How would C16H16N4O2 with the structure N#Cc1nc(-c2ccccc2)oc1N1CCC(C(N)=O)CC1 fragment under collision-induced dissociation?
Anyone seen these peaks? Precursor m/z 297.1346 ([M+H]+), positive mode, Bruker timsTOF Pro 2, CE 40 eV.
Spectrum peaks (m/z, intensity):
over 30%: 105.0336, 77.0384
5 to 30%: 169.0400, 224.1182, 141.0452, 82.0651, 252.1136, 112.0759, 198.0661
up to 5%: 170.0724, 121.0761, 235.0863, 139.0868, 110.0601, 143.0611, 186.0663, 84.0805, 171.0552, 104.0494, 116.0496
